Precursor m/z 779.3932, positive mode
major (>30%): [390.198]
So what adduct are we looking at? [2M+H]+. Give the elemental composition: C21H25F2N3O2. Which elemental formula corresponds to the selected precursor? C42H51F4N6O4+. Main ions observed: 390.198 C21H26F2N3O2+. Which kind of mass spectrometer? Bruker timsTOF Pro 2. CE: 20 eV. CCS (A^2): 267.9.
